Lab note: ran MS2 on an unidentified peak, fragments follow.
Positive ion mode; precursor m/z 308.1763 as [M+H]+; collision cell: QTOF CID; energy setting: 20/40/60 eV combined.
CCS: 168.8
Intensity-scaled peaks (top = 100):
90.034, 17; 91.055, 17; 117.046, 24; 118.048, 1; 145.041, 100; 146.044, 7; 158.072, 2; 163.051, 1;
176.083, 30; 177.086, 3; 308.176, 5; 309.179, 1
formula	C19H21N3O
smiles	CCC(Cc1ccccc1)N(C)C(=O)c1cccc2cn[nH]c12
